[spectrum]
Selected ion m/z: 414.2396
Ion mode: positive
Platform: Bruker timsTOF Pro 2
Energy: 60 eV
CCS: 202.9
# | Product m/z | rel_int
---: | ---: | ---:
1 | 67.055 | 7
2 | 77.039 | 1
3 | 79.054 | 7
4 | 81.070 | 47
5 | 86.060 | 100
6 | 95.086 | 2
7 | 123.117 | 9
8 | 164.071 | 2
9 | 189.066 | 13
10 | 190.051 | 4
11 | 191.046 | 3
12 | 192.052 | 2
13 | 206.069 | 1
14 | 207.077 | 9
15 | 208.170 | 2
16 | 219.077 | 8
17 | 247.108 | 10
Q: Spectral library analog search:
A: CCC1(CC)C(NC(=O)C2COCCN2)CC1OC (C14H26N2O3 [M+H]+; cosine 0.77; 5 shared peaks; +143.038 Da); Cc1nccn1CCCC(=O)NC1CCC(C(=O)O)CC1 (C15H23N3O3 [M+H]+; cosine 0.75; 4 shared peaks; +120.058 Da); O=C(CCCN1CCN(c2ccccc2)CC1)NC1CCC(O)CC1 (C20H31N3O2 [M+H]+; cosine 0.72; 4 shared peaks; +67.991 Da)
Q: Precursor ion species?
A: [M+H]+
Q: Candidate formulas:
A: C23H31N3O4 (+2.1 ppm), C21H36FN3S2 (-2.8 ppm), C21H28FN7O (-3.9 ppm), C28H31NO2 (-7.6 ppm), C20H33ClFN5O (-8.3 ppm); 68 CHNOPSFCl formulas within 10 ppm
Q: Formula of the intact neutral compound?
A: C23H31N3O4
Q: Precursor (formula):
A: C23H32N3O4+
Q: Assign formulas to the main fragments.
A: 247.108 C13H15N2O3+, 207.077 C10H11N2O3+, 189.066 C10H9N2O2+, 86.060 C4H8NO+, 81.070 C6H9+
Q: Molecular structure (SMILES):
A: COc1cc2ncn(CCCC(=O)NC(C)C3CC4CCC3C4)c(=O)c2cc1OC
